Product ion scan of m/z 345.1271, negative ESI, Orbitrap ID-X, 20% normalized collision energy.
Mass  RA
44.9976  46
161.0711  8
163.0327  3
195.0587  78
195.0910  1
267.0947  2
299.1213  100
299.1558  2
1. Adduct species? [M+HCOO]-
2. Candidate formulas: C15H22FO3P (-0.5 ppm), C7H18F2N8OS (-1.1 ppm), C17H20N2OS (-2.5 ppm), C11H25ClN2O3S (+4.9 ppm); 20 CHNOPSFCl formulas within 5 ppm
3. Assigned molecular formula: C17H20N2OS
4. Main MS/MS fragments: 299.1213 C17H19N2OS-; 195.0587 C9H11N2OS-; 163.0327 C8H7N2S-
5. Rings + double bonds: 9
6. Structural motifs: methoxy, benzene ring
7. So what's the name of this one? Thiourea, 1-(2-methoxybenzyl)-3-phenethyl-
8. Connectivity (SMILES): COc1ccccc1CNC(=S)NCCc1ccccc1
